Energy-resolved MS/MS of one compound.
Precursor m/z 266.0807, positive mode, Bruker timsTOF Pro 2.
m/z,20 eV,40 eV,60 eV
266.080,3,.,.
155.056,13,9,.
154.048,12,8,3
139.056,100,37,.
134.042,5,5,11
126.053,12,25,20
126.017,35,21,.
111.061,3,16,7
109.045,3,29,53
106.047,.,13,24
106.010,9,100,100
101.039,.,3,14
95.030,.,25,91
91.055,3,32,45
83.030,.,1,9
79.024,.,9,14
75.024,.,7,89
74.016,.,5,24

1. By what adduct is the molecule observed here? [M+H]+
2. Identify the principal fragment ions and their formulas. 155.056 C5H8F3NO+, 154.048 C5H7F3NO+, 126.053 C4H7F3N+, 126.017 C3H3F3NO+, 111.061 C7H8F+, 109.045 C7H6F+, 106.010 C3H2F2NO+, 101.039 C8H5+
3. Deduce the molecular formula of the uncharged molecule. C11H11F4NO2
4. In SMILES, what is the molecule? CC(Oc1ccccc1F)C(=O)NCC(F)(F)F
